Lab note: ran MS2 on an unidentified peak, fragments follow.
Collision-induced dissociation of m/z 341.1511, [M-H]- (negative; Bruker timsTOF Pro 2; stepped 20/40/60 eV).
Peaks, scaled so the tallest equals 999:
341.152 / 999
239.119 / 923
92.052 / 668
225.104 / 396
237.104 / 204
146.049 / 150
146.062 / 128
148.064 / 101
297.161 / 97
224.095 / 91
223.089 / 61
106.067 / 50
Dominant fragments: 297.161 C18H21N2O2-; 239.119 C15H15N2O-; 237.104 C15H13N2O-; 225.104 C14H13N2O-; 223.089 C14H11N2O-; 146.062 C9H8NO-; 146.049 C8H6N2O-; 92.052 C6H6N-
The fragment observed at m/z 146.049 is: C8H6N2O-
Loss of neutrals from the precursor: CO2 (carbon dioxide) to 297.161
Formula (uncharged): C19H22N2O4
Inferred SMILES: N(Cc1ccccc1)(CC(C)(C)O)C(=O)c1cc(C(=O)O)cnc1C
